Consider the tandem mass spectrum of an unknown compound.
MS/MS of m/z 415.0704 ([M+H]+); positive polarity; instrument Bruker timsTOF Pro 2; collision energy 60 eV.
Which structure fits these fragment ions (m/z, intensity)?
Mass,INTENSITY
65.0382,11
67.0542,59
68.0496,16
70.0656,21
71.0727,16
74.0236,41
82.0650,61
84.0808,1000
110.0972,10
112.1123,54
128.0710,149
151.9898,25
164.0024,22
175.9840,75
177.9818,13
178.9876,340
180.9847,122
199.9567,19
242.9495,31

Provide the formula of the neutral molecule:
C15H18ClF3N2O4S
Which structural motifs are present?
sulfonamide, carbamate, benzene ring, piperidine, trifluoromethyl, aryl chloride
Annotated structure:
CCOC(=O)N1CCC(NS(=O)(=O)c2ccc(Cl)cc2C(F)(F)F)CC1
Name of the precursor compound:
ethyl 4-[4-chloro-2-(trifluoromethyl)benzenesulfonamido]piperidine-1-carboxylate
